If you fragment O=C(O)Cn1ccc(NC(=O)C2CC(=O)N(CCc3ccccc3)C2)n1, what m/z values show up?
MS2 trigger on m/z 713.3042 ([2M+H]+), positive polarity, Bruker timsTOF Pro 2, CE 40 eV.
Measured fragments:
105.071; 3 | 134.097; 29 | 142.062; 4 | 357.156; 100
